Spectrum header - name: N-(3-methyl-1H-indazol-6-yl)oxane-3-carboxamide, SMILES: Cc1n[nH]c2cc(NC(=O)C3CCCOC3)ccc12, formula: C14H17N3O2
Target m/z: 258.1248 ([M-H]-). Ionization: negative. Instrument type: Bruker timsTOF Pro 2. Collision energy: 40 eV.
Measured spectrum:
[118.0665 61],[145.0652 20],[146.0724 92] <C8H8N3->,[158.0726 100] <C9H8N3->,[172.0513 20] <C9H6N3O->,[258.1221 3]
Collision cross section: 165.9
